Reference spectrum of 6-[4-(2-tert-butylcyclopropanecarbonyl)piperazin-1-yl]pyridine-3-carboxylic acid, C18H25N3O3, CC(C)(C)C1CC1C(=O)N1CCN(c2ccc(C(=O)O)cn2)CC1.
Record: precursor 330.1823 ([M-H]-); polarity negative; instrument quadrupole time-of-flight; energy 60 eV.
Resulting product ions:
209.1675:95[C12H21N2O-] 207.1491:47[C12H19N2O-] 166.1203:26 154.1219:110 140.1087:367[C8H14NO-] 139.1127:76[C9H15O-] 119.0614:999[C7H7N2-] 117.0459:262[C7H5N2-] 93.0463:869[C5H5N2-] 92.0513:645[C6H6N-] 91.0318:43[C5H3N2-] 76.0191:68[C5H2N-]
Collision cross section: 202.0
